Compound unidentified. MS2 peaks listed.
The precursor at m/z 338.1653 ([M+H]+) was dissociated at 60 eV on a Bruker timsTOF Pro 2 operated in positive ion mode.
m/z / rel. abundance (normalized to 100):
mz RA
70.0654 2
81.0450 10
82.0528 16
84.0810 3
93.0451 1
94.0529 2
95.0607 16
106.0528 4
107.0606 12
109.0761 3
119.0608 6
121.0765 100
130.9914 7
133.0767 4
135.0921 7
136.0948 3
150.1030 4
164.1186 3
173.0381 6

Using [M+H]+, the arithmetic 338.1653 - 1.0073 gives 337.1580 Da for M.
Mass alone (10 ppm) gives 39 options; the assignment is C15H23N5O2S, error +2.3 ppm, RDBE 7.
The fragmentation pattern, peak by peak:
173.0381 C6H9N2O2S+, loss of C9H15N3
135.0921 C8H11N2+, loss of C7H13N3O2S
130.9914 C3H3N2O2S+, loss of C12H21N3
121.0765 C7H9N2+, loss of C8H15N3O2S
119.0608 C7H7N2+, loss of C8H17N3O2S
107.0606 C6H7N2+, loss of C9H17N3O2S
95.0607 C5H7N2+, loss of C10H17N3O2S
82.0528 C4H6N2+, loss of C11H18N3O2S
81.0450 C4H5N2+, loss of C11H19N3O2S
Give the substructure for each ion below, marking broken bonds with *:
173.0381 *S(=O)(=O)c1cn(C(C)C)cn1
135.0921 *CC1CCc2nccn2C1
130.9914 *n1cnc(S(*)(=O)=O)c1
121.0765 *C1CCc2nccn2C1
Conclusion: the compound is CC(C)n1cnc(S(=O)(=O)N(C)CC2CCc3nccn3C2)c1, formula C15H23N5O2S.
